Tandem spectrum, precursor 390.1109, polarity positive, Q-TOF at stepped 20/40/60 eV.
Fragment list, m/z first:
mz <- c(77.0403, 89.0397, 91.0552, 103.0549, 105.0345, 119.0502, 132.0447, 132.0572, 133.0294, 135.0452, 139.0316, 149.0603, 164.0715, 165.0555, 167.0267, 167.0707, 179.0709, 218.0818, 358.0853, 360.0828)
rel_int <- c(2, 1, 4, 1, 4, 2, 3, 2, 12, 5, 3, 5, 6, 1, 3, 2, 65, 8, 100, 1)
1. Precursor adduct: [M+H]+
2. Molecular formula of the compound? C20H20ClNO5
3. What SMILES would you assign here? COC(=O)c1cc(CNC(=O)C2COc3ccc(Cl)cc3C2)ccc1OC
